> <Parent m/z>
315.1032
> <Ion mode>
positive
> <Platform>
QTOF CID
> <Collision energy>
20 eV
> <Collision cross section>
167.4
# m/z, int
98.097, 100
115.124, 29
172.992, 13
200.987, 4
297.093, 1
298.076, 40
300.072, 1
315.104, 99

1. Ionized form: [M+H]+
2. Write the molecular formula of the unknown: C15H20Cl2N2O
3. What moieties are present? amide, primary amine, benzene ring, piperidine, aryl chloride
4. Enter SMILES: CC1CC(N)CCN1C(=O)CCc1cccc(Cl)c1Cl
